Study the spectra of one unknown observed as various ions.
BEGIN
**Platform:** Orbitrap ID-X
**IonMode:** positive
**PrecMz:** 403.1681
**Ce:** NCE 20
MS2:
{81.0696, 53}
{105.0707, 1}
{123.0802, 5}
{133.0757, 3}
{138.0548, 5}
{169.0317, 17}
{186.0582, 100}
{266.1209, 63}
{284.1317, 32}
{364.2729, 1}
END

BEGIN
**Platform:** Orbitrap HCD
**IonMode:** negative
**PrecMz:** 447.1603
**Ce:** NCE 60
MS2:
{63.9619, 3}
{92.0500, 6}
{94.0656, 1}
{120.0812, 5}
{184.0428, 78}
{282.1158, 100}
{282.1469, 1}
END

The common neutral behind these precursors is 402.1608 from 403.1681 as [M+H]+, 402.1621 from 447.1603 as [M+HCOO]-.
Question: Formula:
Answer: C21H26N2O4S
Question: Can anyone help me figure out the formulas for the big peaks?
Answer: from the [M+H]+ precursor, 284.1317 C14H22NO3S+, 266.1209 C14H20NO2S+, 186.0582 C8H12NO2S+, 169.0317 C8H9O2S+, 81.0696 C6H9+
Question: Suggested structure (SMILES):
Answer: Cc1ccc(C)c(S(=O)(=O)NC2CCCC(OC(=O)Nc3ccccc3)C2)c1
